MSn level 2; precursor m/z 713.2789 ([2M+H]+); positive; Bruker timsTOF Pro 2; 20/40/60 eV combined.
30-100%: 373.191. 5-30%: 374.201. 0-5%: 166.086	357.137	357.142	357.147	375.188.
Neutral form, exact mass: 356.1372
Best-fit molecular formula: C19H20N2O5
Top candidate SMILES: O=C(COc1ccccc1)NCC(=O)Nc1ccc2c(c1)OCCCO2
Compound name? N-{[(3,4-dihydro-2H-1,5-benzodioxepin-7-yl)carbamoyl]methyl}-2-phenoxyacetamide
